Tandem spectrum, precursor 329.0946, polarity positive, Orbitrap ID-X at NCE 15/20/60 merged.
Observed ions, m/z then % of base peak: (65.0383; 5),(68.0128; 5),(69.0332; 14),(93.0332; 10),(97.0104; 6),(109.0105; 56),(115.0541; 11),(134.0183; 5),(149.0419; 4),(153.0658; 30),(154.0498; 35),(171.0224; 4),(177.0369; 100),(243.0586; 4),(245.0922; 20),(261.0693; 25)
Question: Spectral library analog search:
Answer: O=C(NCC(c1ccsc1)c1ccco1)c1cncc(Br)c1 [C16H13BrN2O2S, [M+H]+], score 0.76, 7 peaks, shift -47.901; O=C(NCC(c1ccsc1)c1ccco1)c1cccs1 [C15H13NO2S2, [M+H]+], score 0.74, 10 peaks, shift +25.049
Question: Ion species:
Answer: [M+H]+
Question: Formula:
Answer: C17H16N2O3S
Question: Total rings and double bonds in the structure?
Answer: 11
Question: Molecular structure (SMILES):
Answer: O=C(NCC(c1ccco1)c1cccs1)c1cc(C2CC2)on1
